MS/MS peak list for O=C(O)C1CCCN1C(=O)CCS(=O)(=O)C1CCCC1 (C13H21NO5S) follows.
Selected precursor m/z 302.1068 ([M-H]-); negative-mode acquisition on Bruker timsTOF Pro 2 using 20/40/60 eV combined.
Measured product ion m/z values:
# DOMINANT [>30%]
133.0326 168.0666
# INTERMEDIATE [5-30%]
63.9641
# MINOR [<5%]
122.0609 124.0763
Collision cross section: 166.2
